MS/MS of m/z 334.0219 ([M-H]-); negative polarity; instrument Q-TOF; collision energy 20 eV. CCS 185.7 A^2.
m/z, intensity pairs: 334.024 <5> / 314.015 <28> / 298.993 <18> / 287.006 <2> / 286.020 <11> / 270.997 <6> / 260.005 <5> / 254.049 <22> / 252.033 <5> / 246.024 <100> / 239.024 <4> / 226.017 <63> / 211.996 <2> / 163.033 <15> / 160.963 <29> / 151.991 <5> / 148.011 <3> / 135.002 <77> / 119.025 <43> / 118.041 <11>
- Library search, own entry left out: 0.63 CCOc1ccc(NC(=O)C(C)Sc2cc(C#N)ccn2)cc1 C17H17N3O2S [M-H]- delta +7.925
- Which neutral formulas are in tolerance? C15H11ClFN3OS (-1.1 ppm), C12H9ClF3N3O3 (+2.2 ppm), C9H18ClNO6S2 (+8.3 ppm), C10H11F2N5O2S2 (-9.1 ppm), C11H15ClN3O3PS (+9.4 ppm); 98 CHNOPSFCl formulas within 10 ppm
- Formula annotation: C15H11ClFN3OS
- Which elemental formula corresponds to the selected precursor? C15H10ClFN3OS-
- Neutral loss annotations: FH (hydrogen fluoride) to 314.015
- What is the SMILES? CC(Sc1cc(C#N)ccn1)C(=O)Nc1cc(Cl)ccc1F
- Annotated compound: N-(5-chloro-2-fluorophenyl)-2-[(4-cyanopyridin-2-yl)sulfanyl]propanamide
